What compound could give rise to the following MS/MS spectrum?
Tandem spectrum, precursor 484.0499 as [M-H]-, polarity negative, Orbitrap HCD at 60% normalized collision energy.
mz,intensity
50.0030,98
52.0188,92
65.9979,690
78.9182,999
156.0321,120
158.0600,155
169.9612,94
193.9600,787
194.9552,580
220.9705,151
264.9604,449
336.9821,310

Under [M-H]-, neutral M equals 484.0499 + 1.0073 = 485.0572 Da.
The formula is C22H20BrN3O5 (-3.0 ppm, RDBE 14).
Candidate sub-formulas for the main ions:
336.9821 C13H10BrN2O4-, loss of C9H9NO
264.9604 C10H6BrN2O2-, loss of C12H13NO3
220.9705 C9H6BrN2-, loss of C13H13NO5
78.9182 Br-, loss of C22H19N3O5; bromide
65.9979 C3NO-, loss of C19H19BrN2O4
52.0188 C3H2N-, loss of C19H17BrN2O5
50.0030 C3N-, loss of C19H19BrN2O5
Verdict: C(=O)(COc1cc(=O)n(-c2cccc(Br)c2)nc1C(=O)OCC)NCc1ccccc1 (formula C22H20BrN3O5).
